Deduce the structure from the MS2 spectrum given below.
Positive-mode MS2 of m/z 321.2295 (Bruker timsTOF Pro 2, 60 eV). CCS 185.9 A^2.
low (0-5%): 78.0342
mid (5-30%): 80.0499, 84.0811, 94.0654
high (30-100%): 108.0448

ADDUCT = [M+H]+
NEUTRAL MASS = 320.2212
FRAGMENTS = 108.0448 C6H6NO+; 94.0654 C6H8N+; 84.0811 C5H10N+; 80.0499 C5H6N+
DIAGNOSTIC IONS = 84.0811 = tetrahydropyridinium (piperidine type)
FORMULA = C17H28N4O2
SMILES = CC(C)NC(=O)CN(C)C1CCN(C(=O)c2cccn2C)CC1
